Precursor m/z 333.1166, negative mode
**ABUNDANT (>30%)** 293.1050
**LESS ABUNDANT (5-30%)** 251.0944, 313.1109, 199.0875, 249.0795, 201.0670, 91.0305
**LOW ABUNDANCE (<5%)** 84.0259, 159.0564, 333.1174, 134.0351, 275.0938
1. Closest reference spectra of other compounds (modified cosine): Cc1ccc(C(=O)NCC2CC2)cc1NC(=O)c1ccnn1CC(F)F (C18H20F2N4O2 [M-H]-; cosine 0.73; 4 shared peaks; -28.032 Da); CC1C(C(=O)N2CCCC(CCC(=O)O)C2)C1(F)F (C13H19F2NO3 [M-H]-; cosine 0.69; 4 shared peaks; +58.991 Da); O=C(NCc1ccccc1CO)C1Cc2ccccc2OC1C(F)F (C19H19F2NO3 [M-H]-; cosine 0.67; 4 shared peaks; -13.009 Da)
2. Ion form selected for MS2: [M-H]-
3. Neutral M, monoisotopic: 334.1241
4. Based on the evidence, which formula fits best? C16H16F2N4O2
5. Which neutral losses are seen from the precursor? FH (hydrogen fluoride) to 313.1109
6. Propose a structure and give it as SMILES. O=C1CCCc2cc(NC(=O)c3ccnn3CC(F)F)ccc2N1
7. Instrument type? Bruker timsTOF Pro 2
8. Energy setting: stepped 20/40/60 eV
9. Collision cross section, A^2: 179.1
